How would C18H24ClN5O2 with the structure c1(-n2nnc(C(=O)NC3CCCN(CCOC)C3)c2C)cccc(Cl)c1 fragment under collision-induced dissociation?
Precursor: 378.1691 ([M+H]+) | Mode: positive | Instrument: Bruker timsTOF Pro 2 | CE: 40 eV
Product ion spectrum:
M/Z: 142.1236,192.0224,110.0972,164.0270,153.1032,84.0816,185.1294,114.0924,88.0763,82.0657,131.0737,152.0273,209.0488,194.0381,146.0849,98.0969
height: 1000,415,256,215,208,161,120,85,61,47,39,38,37,34,26,25
label: C8H16NO+,-,C7H12N+,-,C8H13N2O+,C5H10N+,C9H17N2O2+,C6H12NO+,C4H10NO+,C5H8N+,-,-,-,-,-,C6H12N+
CCS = 202.3
